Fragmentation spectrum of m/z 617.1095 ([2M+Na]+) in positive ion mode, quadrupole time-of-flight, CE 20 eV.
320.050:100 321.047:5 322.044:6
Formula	C12H15N3O2S2
